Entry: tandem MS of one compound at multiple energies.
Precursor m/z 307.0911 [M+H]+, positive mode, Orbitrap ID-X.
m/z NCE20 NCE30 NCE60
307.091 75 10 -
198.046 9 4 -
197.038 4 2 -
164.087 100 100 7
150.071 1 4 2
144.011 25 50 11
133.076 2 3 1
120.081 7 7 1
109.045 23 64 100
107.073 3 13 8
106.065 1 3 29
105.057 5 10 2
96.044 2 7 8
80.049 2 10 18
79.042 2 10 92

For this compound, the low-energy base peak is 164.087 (C10H11FN+) and the high-energy base peak is 109.045 (C7H6F+).
Give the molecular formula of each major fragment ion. 164.087 C10H11FN+; 144.011 C5H6NO2S+; 109.045 C7H6F+; 106.065 C7H8N+; 80.049 C5H6N+; 79.042 C5H5N+
State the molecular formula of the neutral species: C15H15FN2O2S
Predicted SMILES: O=S(=O)(c1cccnc1)N(Cc1ccc(F)cc1)C1CC1
